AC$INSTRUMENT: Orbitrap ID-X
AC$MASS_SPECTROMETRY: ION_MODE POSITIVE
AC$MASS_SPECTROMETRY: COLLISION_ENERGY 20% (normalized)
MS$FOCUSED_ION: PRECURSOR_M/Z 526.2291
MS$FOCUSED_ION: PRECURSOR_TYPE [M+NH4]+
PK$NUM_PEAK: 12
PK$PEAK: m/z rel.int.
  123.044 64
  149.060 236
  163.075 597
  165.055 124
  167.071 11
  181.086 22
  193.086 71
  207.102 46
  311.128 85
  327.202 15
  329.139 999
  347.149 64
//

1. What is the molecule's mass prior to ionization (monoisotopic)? 508.1945
2. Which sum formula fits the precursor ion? C25H36NO11+
3. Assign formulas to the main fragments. 329.139 C19H21O5+, 163.075 C10H11O2+, 149.060 C9H9O2+
4. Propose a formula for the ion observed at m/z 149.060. C9H9O2+
5. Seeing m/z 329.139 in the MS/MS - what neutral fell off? C6H15NO6
6. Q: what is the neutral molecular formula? C25H32O11
7. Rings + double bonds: 10
8. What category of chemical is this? Diarylheptanoids / Linear diarylheptanoids
9. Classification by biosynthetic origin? Shikimates and Phenylpropanoids; Diarylheptanoids; Linear diarylheptanoids
10. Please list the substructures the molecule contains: ketone, phenol, alcohol, glycoside, benzene ring
11. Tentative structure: O=C(CCc1ccc(O)c(O)c1)CC(CCc1ccc(O)c(O)c1)OC1OC(CO)C(O)C(O)C1O
12. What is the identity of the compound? Hirsutanonol5-O-glucoside
